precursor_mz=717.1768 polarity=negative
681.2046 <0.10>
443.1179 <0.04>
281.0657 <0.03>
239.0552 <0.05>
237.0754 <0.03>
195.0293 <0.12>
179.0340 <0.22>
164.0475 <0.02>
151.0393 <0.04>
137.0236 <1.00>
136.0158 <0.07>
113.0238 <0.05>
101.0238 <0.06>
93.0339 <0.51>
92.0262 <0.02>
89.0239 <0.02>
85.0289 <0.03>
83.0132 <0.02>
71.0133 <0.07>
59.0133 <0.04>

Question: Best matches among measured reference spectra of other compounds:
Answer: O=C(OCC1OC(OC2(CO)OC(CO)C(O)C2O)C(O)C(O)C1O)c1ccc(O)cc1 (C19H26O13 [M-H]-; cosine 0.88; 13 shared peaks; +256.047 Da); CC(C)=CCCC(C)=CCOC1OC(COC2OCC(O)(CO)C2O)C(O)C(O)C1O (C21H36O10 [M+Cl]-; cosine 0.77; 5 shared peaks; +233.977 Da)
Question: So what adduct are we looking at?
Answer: [M+Cl]-
Question: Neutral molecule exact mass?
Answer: 682.2109
Question: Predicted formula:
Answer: C31H38O17
Question: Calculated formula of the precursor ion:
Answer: C31H38ClO17-
Question: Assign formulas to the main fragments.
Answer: 195.0293 C9H7O5-; 179.0340 C9H7O4-; 137.0236 C7H5O3-; 136.0158 C7H4O3-; 93.0339 C6H5O-
Question: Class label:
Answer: Phenylpropanoids and polyketides > Cinnamic acids and derivatives > Hydroxycinnamic acids and derivatives
Question: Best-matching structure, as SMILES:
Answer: COc1cc(C=CC(=O)OC2C(O)C(CO)OC2(CO)OC2OC(COC(=O)c3ccc(O)cc3)C(O)C(O)C2O)cc(OC)c1OC
Question: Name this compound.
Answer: Tenuifoliside A
Question: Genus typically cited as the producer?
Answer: Polygala
Question: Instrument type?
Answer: Orbitrap ID-X
Question: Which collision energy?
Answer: NCE 15/20/60 merged
